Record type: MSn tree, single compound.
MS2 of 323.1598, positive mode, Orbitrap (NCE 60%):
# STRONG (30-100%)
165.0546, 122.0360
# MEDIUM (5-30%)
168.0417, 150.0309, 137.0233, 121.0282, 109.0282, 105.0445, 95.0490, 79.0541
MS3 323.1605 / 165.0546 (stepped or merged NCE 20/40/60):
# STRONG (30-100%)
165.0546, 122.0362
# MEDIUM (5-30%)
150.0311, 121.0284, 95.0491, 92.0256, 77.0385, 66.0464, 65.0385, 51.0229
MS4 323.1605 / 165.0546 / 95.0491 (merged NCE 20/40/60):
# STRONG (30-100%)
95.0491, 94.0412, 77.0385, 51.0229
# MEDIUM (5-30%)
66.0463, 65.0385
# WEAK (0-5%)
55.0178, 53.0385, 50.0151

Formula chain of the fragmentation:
C16H23N2O5+, minus C7H14N2O2 gives C9H9O3+, minus C3H2O2 gives C6H7O+
Which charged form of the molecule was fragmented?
[M+H]+
From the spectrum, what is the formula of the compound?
C16H22N2O5
Write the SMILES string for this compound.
COc1cccc(C(=O)N2CCN(C(C)C(=O)O)CC2)c1OC
